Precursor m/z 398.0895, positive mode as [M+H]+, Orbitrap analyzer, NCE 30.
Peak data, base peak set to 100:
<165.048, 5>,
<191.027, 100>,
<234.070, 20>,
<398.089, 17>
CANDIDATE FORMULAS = C16H14F3N5O2S (+0.5 ppm), C10H14ClF2N9O4 (-0.8 ppm), C11H18F3NO11 (-2.4 ppm), C13H21ClF4NO4P (-2.7 ppm), C18H15ClF3N3O2 (+4.4 ppm); 90 CHNOPSFCl formulas within 5 ppm
FORMULA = C16H14F3N5O2S
PRECURSOR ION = C16H15F3N5O2S+
SMILES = Cn1nc(-c2cccs2)cc1C(=O)NCCn1nc(C(F)(F)F)ccc1=O
